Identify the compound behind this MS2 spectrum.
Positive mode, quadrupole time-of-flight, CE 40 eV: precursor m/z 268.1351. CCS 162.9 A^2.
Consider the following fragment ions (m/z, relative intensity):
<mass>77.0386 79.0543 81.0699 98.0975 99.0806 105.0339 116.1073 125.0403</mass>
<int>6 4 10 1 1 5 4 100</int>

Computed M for [M+H]+: 268.1351 - 1.0073 = 267.1278
Of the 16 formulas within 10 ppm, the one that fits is C14H18FNO3 (+2.8 ppm, RDBE 6).
What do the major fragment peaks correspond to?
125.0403 C7H6FO+, loss of C7H13NO2
116.1073 C6H14NO+, loss of C8H5FO2
105.0339 C7H5O+, loss of C7H14FNO2
81.0699 C6H9+, loss of C8H10FNO3
79.0543 C6H7+, loss of C8H12FNO3
77.0386 C6H5+, loss of C8H14FNO3; phenyl
Solution: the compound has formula C14H18FNO3 and SMILES O1CCCC(CNC(=O)Cc2ccc(O)c(F)c2)C1.
